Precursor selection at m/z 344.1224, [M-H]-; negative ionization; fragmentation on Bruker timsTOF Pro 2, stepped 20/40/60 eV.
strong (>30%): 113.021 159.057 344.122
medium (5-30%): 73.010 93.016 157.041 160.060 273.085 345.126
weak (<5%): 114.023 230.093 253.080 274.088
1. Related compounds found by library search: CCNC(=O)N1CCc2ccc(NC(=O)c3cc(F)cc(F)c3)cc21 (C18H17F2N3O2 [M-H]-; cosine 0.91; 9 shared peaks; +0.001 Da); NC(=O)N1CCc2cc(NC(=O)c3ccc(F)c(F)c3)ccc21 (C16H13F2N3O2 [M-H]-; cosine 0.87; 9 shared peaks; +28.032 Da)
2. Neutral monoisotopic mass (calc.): 345.1289
3. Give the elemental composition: C18H17F2N3O2
4. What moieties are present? amide, urea, benzene ring, aryl fluoride
5. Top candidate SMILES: CCNC(=O)N1CCc2ccc(NC(=O)c3cccc(F)c3F)cc21
